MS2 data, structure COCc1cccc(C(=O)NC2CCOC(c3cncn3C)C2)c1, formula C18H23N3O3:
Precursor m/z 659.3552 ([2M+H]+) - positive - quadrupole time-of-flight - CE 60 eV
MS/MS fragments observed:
109.0763:269[C6H9N2+] 135.0915:136[C8H11N2+] 147.0912:22[C9H11N2+] 149.0596:234[C9H9O2+] 165.1026:548[C9H13N2O+] 199.0863:100 298.1546:32[C17H20N3O2+] 330.1818:999[C18H24N3O3+]
